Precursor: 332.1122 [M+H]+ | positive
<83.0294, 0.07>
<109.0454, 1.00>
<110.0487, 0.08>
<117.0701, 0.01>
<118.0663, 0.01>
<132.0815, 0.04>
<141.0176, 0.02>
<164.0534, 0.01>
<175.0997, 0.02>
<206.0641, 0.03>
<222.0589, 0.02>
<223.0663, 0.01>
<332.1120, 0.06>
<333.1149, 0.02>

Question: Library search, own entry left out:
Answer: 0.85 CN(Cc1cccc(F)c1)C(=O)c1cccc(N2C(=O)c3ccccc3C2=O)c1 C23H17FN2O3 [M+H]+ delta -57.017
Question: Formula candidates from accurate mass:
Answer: C12H17F4NO5 (+1.9 ppm), C18H18FNO2S (+2.1 ppm), C13H14ClN9 (-3.5 ppm), C9H15FN9O2P (-6.4 ppm), C12H23ClFNO4S (+8.7 ppm); 62 CHNOPSFCl formulas within 10 ppm
Question: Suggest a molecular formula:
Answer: C18H18FNO2S
Question: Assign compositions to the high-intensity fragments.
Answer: 109.0454 C7H6F+
Question: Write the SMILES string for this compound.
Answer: O=C(CS(=O)Cc1ccc(F)cc1)N1CCc2ccccc2C1
Question: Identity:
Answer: 2-[(4-fluorophenyl)methanesulfinyl]-1-(1,2,3,4-tetrahydroisoquinolin-2-yl)ethan-1-one
Question: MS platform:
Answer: Bruker timsTOF Pro 2
Question: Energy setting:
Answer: stepped 20/40/60 eV
Question: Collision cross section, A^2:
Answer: 168.2
